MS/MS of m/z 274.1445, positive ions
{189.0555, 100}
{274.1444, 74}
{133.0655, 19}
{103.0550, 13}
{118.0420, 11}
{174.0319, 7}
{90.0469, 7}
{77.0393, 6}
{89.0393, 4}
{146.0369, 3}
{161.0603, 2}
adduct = [M+H]+
neutral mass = 273.1365
candidate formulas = C16H19NO3 (+2.7 ppm), C11H20ClN5O (+5.8 ppm), C14H16FN5 (-6.4 ppm), C9H16FN7O2 (+8.3 ppm); 14 CHNOPSFCl formulas within 10 ppm
formula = C16H19NO3
smiles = C1C(CC)CN1C(=O)c1oc2c(OC)cccc2c1C
instrument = Bruker timsTOF Pro 2
collision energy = stepped 20/40/60 eV
ccs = 162.8
